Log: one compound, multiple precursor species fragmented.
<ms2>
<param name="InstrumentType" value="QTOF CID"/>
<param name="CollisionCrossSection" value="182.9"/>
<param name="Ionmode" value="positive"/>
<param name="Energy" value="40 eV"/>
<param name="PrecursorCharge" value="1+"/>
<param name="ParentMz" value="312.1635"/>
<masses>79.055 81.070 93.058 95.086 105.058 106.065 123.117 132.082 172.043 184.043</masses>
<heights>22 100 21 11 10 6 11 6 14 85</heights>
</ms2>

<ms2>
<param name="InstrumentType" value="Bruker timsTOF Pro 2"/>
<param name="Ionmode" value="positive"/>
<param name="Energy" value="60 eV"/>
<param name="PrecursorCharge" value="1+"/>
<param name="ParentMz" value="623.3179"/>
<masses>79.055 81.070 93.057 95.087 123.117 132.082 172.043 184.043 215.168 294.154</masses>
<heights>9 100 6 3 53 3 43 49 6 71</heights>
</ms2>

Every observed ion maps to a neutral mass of 311.1562 from 312.1635 as [M+H]+; 311.1553 from 623.3179 as [2M+H]+.
Formula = C16H25NO3S
Fragments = from the [M+H]+ precursor, 184.043 C8H10NO2S+; 172.043 C7H10NO2S+; 93.058 C6H7N+; 81.070 C6H9+; 79.055 C6H7+
Smiles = CS(=O)(=O)c1ccc(NCCCC2CCCCC2O)cc1
